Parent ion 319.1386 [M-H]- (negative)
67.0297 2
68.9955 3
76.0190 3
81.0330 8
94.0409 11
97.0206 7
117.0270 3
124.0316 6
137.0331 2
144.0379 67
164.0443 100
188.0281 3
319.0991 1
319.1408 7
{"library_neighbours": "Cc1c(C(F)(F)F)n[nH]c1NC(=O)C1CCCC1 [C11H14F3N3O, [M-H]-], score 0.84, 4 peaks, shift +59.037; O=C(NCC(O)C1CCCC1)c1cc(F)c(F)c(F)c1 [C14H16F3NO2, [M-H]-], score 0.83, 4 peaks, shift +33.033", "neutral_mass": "320.1460", "formula": "C13H19F3N4O2", "precursor_ion": "C13H18F3N4O2-", "fragments": "164.0443 C5H5F3N3-; 144.0379 C5H4F2N3-; 94.0409 C4H4N3-", "smiles": "CC1(C)CC(NC(=O)Nc2cnn(CC(F)(F)F)c2)CCO1", "instrument": "Orbitrap ID-X", "collision_energy": "NCE 30"}
